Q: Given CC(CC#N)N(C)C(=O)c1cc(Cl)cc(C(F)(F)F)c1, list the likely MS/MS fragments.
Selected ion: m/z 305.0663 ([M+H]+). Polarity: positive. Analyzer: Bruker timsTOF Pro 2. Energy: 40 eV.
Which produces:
peak_mz	abundance	Ion
238.0247	3	C9H8ClF3NO+
220.0135	9	C9H6ClF3N+
206.9826	100	C8H3ClF3O+
178.9871	27	C7H3ClF3+
68.0501	3	C4H6N+
